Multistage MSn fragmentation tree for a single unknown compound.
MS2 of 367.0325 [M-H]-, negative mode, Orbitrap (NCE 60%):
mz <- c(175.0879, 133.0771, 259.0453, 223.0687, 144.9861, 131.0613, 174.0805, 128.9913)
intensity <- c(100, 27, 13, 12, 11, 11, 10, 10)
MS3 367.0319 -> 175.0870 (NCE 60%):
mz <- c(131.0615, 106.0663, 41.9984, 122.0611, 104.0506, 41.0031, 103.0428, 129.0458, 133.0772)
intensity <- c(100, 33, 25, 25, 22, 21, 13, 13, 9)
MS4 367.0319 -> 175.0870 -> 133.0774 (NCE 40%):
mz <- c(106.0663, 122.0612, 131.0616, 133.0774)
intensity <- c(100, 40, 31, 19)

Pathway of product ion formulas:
C16H13ClFN2O3S- -(C6H2ClFO2S)-> C10H11N2O- -(C2H2O)-> C8H9N2-
Elemental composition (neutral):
C16H14ClFN2O3S
Candidate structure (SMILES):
C(C)(=O)N1Cc2ccc(NS(=O)(=O)c3cc(F)cc(Cl)c3)cc2C1
